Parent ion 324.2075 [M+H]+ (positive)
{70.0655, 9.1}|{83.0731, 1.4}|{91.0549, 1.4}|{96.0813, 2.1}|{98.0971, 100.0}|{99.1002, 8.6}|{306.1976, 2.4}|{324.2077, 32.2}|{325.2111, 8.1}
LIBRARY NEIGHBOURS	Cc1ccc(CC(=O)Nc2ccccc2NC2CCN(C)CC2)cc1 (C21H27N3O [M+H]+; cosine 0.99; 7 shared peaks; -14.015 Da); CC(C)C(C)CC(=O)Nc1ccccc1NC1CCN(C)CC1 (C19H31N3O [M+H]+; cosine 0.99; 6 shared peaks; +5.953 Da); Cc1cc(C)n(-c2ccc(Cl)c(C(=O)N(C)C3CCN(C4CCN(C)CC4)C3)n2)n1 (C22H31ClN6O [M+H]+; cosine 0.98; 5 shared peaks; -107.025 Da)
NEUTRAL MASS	323.1998
FORMULA	C20H25N3O
SMILES	CN1CCC(Nc2ccccc2NC(=O)Cc2ccccc2)CC1
INSTRUMENT	Bruker timsTOF Pro 2
COLLISION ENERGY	stepped 20/40/60 eV
CCS	173.3
